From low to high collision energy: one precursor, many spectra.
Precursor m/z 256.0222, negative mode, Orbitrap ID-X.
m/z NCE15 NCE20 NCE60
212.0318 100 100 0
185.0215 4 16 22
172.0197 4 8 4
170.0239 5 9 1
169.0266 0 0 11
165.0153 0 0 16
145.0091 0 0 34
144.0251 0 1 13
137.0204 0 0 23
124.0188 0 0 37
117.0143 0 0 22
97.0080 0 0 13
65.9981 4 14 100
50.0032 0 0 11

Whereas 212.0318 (C10H5F3NO-) is the most intense fragment under gentle conditions, 65.9981 (C3NO-) prevails under harsh ones.
Which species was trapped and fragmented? [M-H]-
Which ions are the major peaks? 212.0318 C10H5F3NO-; 124.0188 C9H2N-; 65.9981 C3NO-; 50.0032 C3N-
Which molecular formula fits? C11H6F3NO3
Give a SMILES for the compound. O=C(O)c1cnoc1-c1ccccc1C(F)(F)F
Structure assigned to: 5-[2-(trifluoromethyl)phenyl]-1,2-oxazole-4-carboxylic acid
